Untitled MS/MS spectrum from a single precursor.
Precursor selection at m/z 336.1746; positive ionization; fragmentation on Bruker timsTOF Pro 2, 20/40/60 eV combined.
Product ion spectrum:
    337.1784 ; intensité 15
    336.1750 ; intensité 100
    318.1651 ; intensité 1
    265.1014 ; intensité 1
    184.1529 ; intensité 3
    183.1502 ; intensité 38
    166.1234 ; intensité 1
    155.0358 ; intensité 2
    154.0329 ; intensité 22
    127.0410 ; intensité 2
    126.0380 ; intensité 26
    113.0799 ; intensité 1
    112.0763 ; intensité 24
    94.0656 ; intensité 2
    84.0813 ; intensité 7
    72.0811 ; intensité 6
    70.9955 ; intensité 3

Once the [M+H]+ adduct is accounted for, M = 336.1746 - 1.0073 = 335.1673 Da.
Formula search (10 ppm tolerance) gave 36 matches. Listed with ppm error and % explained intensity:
C14H26FN3O3S -1.7 ppm, 84%
C17H25N3O2S +1.7 ppm, 85%
C10H22FN9OS +6.3 ppm, 84%
C14H29N3O2S2 -8.3 ppm, 69%
Most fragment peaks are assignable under C17H25N3O2S, so it is kept (+1.7 ppm, RDBE 7).
Annotated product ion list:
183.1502 C10H19N2O+, loss of C7H7NOS
154.0329 C7H8NOS+, loss of C10H18N2O
126.0380 C6H8NS+, loss of C11H18N2O2
112.0763 C6H10NO+, loss of C11H16N2OS
84.0813 C5H10N+, loss of C12H16N2O2S; tetrahydropyridinium (piperidine type)
Cleavage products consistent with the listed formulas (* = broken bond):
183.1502 *N1CCC(C(=O)N2CCCC2)CC1
154.0329 *C(=O)Cc1csc(CC)n1
126.0380 *Cc1csc(CC)n1
84.0813 *C1CCN(*)CC1
Assigned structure CCc1nc(CC(=O)N2CCC(C(=O)N3CCCC3)CC2)cs1; molecular formula C17H25N3O2S.
